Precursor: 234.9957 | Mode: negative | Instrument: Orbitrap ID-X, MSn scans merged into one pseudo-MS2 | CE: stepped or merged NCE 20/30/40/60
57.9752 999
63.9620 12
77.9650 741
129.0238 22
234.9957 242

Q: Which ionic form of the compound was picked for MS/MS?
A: [M-H]-
Q: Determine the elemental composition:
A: C5H8N4O3S2
Q: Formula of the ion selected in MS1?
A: C5H7N4O3S2-
Q: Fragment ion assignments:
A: 77.9650 NO2S-
Q: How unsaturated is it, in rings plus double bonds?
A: 4
Q: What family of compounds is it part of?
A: Azoles / Thiadiazoles
Q: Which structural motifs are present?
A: sulfonamide
Q: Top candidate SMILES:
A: n1(C)nc(S(N)(=O)=O)sc1=NC(C)=O
Q: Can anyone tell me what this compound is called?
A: methazolamide
